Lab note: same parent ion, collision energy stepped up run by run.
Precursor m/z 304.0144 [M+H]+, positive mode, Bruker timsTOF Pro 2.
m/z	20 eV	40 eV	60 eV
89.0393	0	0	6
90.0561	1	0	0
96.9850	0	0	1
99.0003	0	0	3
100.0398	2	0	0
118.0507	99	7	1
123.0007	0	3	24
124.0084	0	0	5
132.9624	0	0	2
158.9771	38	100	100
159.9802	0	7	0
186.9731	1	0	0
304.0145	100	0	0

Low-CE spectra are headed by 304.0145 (C12H12Cl2NO4+); high-CE spectra are headed by 158.9771 (C7H5Cl2+).
1. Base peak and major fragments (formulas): 158.9771 C7H5Cl2+, 123.0007 C7H4Cl+, 118.0507 C4H8NO3+
2. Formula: C12H11Cl2NO4
3. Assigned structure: O=C(Cc1c(Cl)cccc1Cl)N1CC(O)(C(=O)O)C1
